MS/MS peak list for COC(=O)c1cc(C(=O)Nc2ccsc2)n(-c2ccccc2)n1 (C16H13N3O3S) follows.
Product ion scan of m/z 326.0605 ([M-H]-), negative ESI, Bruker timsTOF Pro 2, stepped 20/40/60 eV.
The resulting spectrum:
[
(116.0508,100%)
(123.9862,6%) = C5H2NOS-
(201.0672,21%) = C11H9N2O2-
(326.0611,8%) = C16H12N3O3S-
]
CCS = 180.3
